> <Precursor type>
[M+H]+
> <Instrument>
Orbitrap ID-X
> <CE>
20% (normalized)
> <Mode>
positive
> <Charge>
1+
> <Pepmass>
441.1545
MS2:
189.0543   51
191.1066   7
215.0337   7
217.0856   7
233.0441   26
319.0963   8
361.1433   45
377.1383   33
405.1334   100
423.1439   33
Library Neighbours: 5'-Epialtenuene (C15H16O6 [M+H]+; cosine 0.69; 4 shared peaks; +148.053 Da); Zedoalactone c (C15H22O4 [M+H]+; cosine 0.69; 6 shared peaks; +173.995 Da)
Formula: C24H24O8
Fragments: 423.1439 C24H23O7+; 405.1334 C24H21O6+; 377.1383 C23H21O5+; 361.1433 C23H21O4+; 319.0963 C20H15O4+; 233.0441 C12H9O5+; 217.0856 C13H13O3+; 189.0543 C11H9O3+
Neutral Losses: H2O (water) to 423.1439, H4O2 (two waters) to 405.1334
Class: Phenylpropanoids and polyketides / Depsides and depsidones
Name: Auranticin A
Smiles: CC=C(C)c1cc(OC)c(C)c2c1Oc1c(CO)c(O)cc(C(C)=CC(=O)O)c1C(=O)O2
